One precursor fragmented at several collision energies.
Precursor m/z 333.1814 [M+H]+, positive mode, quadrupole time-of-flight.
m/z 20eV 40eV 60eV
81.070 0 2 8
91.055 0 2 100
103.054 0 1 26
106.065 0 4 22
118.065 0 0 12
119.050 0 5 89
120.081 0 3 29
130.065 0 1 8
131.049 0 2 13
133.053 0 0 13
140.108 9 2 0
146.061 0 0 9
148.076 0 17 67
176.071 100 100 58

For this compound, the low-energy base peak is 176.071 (C10H10NO2+) and the high-energy base peak is 91.055 (C7H7+).
fragments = 176.071 C10H10NO2+; 148.076 C9H10NO+; 133.053 C8H7NO+; 131.049 C9H7O+; 120.081 C8H10N+; 119.050 C8H7O+; 118.065 C8H8N+; 106.065 C7H8N+
formula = C18H24N2O4
smiles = CC(NC(=O)CC1(O)CCCCC1)c1ccc2c(c1)NC(=O)CO2
